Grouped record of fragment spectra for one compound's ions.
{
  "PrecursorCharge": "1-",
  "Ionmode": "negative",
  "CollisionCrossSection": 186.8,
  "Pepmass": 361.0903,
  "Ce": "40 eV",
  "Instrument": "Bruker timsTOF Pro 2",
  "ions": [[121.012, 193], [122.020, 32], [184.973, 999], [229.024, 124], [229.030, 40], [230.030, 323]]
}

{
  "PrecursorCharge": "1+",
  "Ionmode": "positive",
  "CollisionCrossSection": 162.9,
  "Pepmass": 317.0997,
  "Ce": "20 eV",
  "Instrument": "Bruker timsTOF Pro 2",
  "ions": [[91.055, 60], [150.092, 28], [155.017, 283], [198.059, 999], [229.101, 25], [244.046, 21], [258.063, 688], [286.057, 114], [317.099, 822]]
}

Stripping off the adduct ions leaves 316.0921 from 361.0903 as [M+HCOO]-, 316.0924 from 317.0997 as [M+H]+.
Formula	C13H20N2O3S2
Fragments	from the [M+H]+ precursor, 286.057 C12H16NO3S2+; 258.063 C11H16NO2S2+; 198.059 C9H12NO2S+; 155.017 C7H7O2S+; 91.055 C7H7+
Name	2-({[3-(dimethylsulfamoyl)phenyl]methyl}sulfanyl)-N-methylpropanamide
Smiles	CNC(=O)C(C)SCc1cccc(S(=O)(=O)N(C)C)c1
